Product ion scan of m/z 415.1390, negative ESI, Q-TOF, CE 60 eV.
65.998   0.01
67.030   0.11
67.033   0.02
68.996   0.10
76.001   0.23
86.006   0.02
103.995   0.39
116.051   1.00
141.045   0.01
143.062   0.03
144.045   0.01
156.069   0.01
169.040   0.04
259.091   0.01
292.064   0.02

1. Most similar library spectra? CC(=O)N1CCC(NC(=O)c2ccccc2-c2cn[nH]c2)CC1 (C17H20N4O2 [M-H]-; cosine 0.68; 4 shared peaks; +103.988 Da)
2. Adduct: [M-H]-
3. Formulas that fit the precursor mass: C21H19F3N4O2 (+0.6 ppm), C13H26F2N6O3S2 (-3.1 ppm), C27H17FN4 (+6.1 ppm), C13H26ClF5N4OS (+6.4 ppm); 181 CHNOPSFCl formulas within 10 ppm
4. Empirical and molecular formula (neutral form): C21H19F3N4O2
5. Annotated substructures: amide, benzene ring, pyrazole, trifluoromethyl
6. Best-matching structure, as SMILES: CN(Cc1ccc(C(=O)NCC(F)(F)F)cc1)C(=O)c1ccccc1-n1cccn1
7. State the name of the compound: N-methyl-2-(1H-pyrazol-1-yl)-N-({4-[(2,2,2-trifluoroethyl)carbamoyl]phenyl}methyl)benzamide
